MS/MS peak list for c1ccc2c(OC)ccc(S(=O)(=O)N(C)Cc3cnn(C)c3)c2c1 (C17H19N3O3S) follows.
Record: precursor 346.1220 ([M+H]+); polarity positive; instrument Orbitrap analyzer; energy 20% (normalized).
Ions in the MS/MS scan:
<pre>
- 95.060 16.4% = C5H7N2+
- 157.065 3.6% = C11H9O+
- 173.060 6.5%
- 221.027 100.0% = C11H9O3S+
- 264.069 11.8% = C13H14NO3S+
- 346.122 43.2% = C17H20N3O3S+
</pre>
